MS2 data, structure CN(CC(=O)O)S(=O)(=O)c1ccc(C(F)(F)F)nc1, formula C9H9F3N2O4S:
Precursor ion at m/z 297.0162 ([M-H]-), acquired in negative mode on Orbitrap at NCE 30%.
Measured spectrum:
> 30 %:
146.022, 209.983
5–30 %:
64.970, 162.017
≤ 5 %:
190.012, 239.010
